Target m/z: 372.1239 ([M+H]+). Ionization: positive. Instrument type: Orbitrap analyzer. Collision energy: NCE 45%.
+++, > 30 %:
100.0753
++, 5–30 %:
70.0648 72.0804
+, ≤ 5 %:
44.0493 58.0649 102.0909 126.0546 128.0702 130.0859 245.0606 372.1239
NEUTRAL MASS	371.1167
FORMULA	C17H23Cl2N3O2
FRAGMENTS	245.0606 C11H15Cl2N2+, 100.0753 C5H10NO+, 72.0804 C4H10N+, 70.0648 C4H8N+
DIAGNOSTIC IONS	100.0753 = methylene-morpholinium
SMILES	CN1CCOC(C(=O)N2CCCN(c3ccc(Cl)c(Cl)c3)CC2)C1
